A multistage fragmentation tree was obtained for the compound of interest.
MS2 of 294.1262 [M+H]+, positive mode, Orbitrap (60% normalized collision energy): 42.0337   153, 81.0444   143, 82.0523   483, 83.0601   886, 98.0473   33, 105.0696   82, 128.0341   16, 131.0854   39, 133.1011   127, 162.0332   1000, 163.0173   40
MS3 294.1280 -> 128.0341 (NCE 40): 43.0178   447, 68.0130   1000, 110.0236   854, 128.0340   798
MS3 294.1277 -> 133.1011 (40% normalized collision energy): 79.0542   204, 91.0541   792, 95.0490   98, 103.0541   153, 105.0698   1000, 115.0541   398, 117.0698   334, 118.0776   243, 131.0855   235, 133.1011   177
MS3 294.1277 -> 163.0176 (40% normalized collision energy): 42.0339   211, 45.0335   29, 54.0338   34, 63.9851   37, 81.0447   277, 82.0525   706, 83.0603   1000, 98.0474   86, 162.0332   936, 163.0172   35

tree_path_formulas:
C14H20N3O2S+ -(C4H7N3O2S)-> C10H13+
{"formula": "C14H19N3O2S", "smiles": "Cc1cc(C)cc(C(C)NS(=O)(=O)c2cn(C)cn2)c1"}
